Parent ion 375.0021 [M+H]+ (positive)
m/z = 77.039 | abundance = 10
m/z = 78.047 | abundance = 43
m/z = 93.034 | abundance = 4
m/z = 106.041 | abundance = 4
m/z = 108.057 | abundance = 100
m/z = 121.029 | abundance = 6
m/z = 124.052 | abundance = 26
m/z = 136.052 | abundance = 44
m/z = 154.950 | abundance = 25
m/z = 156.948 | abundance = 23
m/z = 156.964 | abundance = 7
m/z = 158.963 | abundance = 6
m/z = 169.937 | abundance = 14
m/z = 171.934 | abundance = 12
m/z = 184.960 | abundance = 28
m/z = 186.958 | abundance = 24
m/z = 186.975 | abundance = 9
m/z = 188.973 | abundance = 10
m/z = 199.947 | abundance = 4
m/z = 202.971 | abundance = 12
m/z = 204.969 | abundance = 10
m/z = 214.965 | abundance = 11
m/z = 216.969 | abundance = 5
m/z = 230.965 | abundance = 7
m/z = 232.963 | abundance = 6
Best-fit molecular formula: C13H15BrN2O4S
Formula, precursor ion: C13H16BrN2O4S+
Formula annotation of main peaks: 184.960 C7H6BrO+, 169.937 C6H3BrO+, 154.950 C6H4Br+, 136.052 C8H8O2+, 108.057 C7H8O+
Which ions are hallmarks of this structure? 77.039 = phenyl
What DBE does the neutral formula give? 7
Candidate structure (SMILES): CCc1nccn1S(=O)(=O)c1cc(OC)c(Br)cc1OC
Instrument: Bruker timsTOF Pro 2
Energy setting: 40 eV
CCS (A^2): 172.5
